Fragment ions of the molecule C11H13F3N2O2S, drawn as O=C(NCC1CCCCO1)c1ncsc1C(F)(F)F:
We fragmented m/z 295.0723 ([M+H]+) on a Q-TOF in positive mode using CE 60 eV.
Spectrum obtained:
| m/z | rel. int. | ion |
|---|---|---|
| 68.9950 | 7 | CF3+ |
| 77.0390 | 7 |  |
| 79.0545 | 15 | C6H7+ |
| 81.0703 | 11 | C6H9+ |
| 124.9670 | 33 |  |
| 136.9811 | 6 |  |
| 151.9781 | 100 | C4HF3NS+ |
| 152.9619 | 4 |  |
| 153.9732 | 6 |  |
| 179.9730 | 76 | C5HF3NOS+ |
| 181.9696 | 5 |  |
Ion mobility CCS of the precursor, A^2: 155.8
